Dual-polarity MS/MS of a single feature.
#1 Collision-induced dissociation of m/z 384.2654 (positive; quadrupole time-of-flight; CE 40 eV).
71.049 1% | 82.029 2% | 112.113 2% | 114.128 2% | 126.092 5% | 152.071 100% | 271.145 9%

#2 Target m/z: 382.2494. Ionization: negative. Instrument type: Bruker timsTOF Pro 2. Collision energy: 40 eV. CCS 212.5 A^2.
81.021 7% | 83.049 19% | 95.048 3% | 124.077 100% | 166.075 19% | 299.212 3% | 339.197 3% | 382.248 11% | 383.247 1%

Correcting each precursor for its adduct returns 383.2581 from 384.2654 as [M+H]+, 383.2567 from 382.2494 as [M-H]-.
Formula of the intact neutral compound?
C23H33N3O2
Fragment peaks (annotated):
from the [M-H]- precursor, 339.197 C20H25N3O2-; 166.075 C8H10N2O2-; 124.077 C7H10NO-; 81.021 C4H3NO-
Structure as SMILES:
Cc1noc(C(C)C)c1C(=O)NCc1ccc(CN2CC(C)CC(C)C2)cc1
